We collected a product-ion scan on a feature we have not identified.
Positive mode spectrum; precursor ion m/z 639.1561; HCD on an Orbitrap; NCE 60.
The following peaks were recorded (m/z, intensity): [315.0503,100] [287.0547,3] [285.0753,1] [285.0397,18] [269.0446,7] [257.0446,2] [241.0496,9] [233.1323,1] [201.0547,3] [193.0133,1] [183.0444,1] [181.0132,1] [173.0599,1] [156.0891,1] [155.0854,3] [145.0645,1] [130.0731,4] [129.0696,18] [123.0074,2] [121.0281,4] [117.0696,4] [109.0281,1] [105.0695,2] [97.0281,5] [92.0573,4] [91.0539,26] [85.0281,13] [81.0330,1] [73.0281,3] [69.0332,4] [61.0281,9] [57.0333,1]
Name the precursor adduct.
[M+H]+
Precursor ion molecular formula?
C28H31O17+
Propose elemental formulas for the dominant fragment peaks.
315.0503 C16H11O7+, 285.0397 C15H9O6+, 85.0281 C4H5O2+
m/z 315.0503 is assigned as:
C16H11O7+
The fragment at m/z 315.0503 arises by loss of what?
C12H20O10
Which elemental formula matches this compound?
C28H30O17
Rings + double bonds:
14
Chemical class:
Phenylpropanoids and polyketides > Flavonoids > Flavonoid glycosides
Identify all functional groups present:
phenol; alcohol; glycoside; benzene ring
Putative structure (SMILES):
C1(OC2C(Oc3c(-c4ccc(O)cc4)oc4cc5c(c(O)c4c3=O)OCO5)OC(CO)C(O)C2O)OC(CO)C(O)C(O)C1O
